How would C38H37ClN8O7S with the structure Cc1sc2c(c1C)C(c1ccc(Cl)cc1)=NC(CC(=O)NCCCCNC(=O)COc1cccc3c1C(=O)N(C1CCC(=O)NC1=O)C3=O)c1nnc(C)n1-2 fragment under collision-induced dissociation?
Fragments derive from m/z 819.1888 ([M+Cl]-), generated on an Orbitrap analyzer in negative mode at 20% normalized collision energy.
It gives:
	224.1391 : 62
	273.0503 : 444
	287.0659 : 95
	306.1119 : 345
	427.1235 : 96
	510.2195 : 280
	740.2026 : 38
	783.2099 : 999 C38H36ClN8O7S-
